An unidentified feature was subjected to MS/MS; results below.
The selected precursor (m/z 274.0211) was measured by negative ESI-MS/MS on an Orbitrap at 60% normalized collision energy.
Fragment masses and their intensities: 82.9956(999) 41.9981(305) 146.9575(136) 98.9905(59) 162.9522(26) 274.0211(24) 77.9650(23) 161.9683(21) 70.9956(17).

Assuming [M-H]-, what neutral mass results? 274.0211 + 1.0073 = 275.0284 Da.
There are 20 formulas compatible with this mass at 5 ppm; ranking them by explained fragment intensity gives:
C10H13NO4S2 -0.8 ppm, 100%
C7H14FNO5S2 -5.0 ppm, 100%
C8H7F2N5O2S -1.7 ppm, 88%
Parsimony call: C10H13NO4S2 (-0.8 ppm, RDBE 5) beats C7H14FNO5S2, which covers the fragments equally but needs more heteroatom kinds.
Major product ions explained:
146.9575 C4H3O2S2-, loss of C6H9NO2
82.9956 C4H3S-, loss of C6H9NO4S
41.9981 CNO-, loss of C9H12O3S2; cyanate
Fragment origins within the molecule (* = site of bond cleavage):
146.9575 *S(=O)(=O)c1cccs1
82.9956 *c1cccs1
The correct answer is 3-methyl-N-(thiophene-2-sulfonyl)oxolane-3-carboxamide, C10H13NO4S2, SMILES CC1(C(=O)NS(=O)(=O)c2cccs2)CCOC1.
